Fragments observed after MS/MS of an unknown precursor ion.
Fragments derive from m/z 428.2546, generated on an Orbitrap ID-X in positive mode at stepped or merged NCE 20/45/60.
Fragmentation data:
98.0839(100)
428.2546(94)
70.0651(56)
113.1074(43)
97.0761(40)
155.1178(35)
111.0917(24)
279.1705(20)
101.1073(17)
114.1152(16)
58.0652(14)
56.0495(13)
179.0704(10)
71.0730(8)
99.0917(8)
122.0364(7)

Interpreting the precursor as [M+H]+ gives M = 428.2546 - 1.0073, i.e. 427.2473 Da.
5 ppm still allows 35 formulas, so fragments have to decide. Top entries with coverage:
C24H33N3O4 +0.5 ppm, 100%
C21H34FN3O5 -2.2 ppm, 100%
C18H34N7O3P +2.9 ppm, 100%
C17H30FN9O3 +4.1 ppm, 100%
Rather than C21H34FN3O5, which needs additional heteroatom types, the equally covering C24H33N3O4 is selected (+0.5 ppm, RDBE 10).
Candidate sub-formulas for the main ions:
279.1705 C15H23N2O3+, loss of C9H11NO
155.1178 C8H15N2O+, loss of C16H19NO3
114.1152 C6H14N2+, loss of C18H20NO4
113.1074 C6H13N2+, loss of C18H21NO4
111.0917 C6H11N2+, loss of C18H23NO4
101.1073 C5H13N2+, loss of C19H21NO4
98.0839 C5H10N2+, loss of C19H24NO4
97.0761 C5H9N2+, loss of C19H25NO4
70.0651 C4H8N+, loss of C20H26N2O4
Matched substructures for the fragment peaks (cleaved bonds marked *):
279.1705 *CN1CCN(CC(O)COc2ccccc2OC)CC1
155.1178 *CC(O)CN1CCN(C*)CC1
114.1152 *CN1CCN(C*)CC1
113.1074 *CN1CCN(C*)CC1
Predicted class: Phenol ethers / Anisoles
Compound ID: ranolazine; molecular formula C24H33N3O4; SMILES COc1ccccc1OCC(O)CN1CCN(CC(=O)Nc2c(C)cccc2C)CC1
